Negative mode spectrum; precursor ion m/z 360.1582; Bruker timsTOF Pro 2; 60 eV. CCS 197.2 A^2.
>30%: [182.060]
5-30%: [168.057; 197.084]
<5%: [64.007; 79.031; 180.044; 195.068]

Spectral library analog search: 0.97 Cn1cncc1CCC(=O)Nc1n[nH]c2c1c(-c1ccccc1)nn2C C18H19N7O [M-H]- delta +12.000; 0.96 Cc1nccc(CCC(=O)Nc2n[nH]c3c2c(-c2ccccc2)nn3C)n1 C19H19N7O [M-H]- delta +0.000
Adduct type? [M-H]-
What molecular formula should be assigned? C19H19N7O
Note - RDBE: 14
What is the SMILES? C1(c2cncn2C)CC1C(=O)Nc1n[nH]c2c1c(-c1ccccc1)nn2C
